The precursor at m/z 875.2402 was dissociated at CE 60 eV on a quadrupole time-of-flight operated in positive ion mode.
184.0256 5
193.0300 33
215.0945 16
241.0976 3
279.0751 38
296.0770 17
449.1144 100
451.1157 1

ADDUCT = [2M+Na]+
FORMULA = C22H22N2O5S
SMILES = Cc1ccc(S(=O)(=O)C2(c3nc(-c4ccc5c(c4)OCO5)no3)CCCC2)cc1C
